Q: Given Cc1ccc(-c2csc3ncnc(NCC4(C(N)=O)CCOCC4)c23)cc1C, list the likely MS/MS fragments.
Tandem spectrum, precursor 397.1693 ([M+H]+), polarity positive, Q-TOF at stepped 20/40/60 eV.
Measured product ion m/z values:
- abundant, above 30% of base peak: 268.091 397.170
- less abundant, 5-30%: 241.080 256.091 352.148
- low abundance, below 5%: 226.059 270.090 322.138
CCS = 193.0
